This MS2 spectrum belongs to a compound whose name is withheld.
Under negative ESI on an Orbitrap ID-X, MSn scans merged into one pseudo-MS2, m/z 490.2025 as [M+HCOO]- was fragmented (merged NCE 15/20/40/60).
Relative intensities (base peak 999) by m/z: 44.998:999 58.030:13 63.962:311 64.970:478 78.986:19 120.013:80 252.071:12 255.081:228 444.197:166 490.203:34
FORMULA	C23H31N3O4S
SMILES	COc1ccccc1N1CCN(S(=O)(=O)CCNC(=O)CCCc2ccccc2)CC1
